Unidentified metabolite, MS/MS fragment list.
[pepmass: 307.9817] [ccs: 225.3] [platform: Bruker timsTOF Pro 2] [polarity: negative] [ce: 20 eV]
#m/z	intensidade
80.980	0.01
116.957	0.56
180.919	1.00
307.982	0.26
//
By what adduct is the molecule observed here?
[M-H]-
Determine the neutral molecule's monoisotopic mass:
308.9896
Formula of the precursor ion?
C10H11ClNO4S2-
Major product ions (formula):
180.919 C4H2ClO2S2-, 116.957 C4H2ClS-
Give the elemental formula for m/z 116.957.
C4H2ClS-
What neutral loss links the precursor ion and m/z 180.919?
C6H9NO2
What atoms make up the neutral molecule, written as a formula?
C10H12ClNO4S2
Calc. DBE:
5
Does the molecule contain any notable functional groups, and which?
carboxylic acid; sulfonamide; pyrrolidine; thiophene; aryl chloride
2D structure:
CC1CCN(S(=O)(=O)c2ccc(Cl)s2)C1C(=O)O
